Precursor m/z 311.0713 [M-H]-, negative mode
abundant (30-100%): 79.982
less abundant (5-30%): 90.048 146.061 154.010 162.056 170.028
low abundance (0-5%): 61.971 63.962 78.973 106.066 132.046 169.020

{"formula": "C13H16N2O5S", "precursor_ion": "C13H15N2O5S-", "fragments": "170.028 C7H8NO2S-, 154.010 C7H6O2S-, 146.061 C9H8NO-, 90.048 C7H6-, 79.982 H2NO2S-", "groups": "carboxylic acid; amide; sulfonamide; benzene ring; pyrrolidine", "smiles": "Cc1cc(C(=O)N2CCC(C(=O)O)C2)ccc1S(N)(=O)=O", "name": "1-(3-methyl-4-sulfamoylbenzoyl)pyrrolidine-3-carboxylic acid", "instrument": "Bruker timsTOF Pro 2", "collision_energy": "60 eV", "ccs": "168.7"}
